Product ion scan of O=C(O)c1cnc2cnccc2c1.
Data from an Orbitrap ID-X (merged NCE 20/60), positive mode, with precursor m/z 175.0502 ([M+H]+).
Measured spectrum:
tall (>30%):
175.050 [C9H7N2O2+]
medium (5-30%):
96.044, 104.049, 129.044 [C8H5N2+], 131.060 [C8H7N2+], 147.055 [C8H7N2O+]
short (<5%):
78.033, 92.049, 95.049, 119.060, 130.052 [C8H6N2+]
